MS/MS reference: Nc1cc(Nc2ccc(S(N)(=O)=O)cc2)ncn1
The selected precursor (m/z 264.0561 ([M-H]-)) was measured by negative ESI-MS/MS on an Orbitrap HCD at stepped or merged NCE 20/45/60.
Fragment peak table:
mz:264.055 ab:100 (C10H10N5O2S-)
mz:65.014 ab:31
mz:185.083 ab:11 (C10H9N4-)
mz:77.965 ab:11 (NO2S-)
mz:117.046 ab:8
mz:184.075 ab:8 (C10H8N4-)
mz:78.973 ab:7 (HNO2S-)
mz:171.023 ab:4 (C6H7N2O2S-)
mz:196.018 ab:3
mz:158.072 ab:3
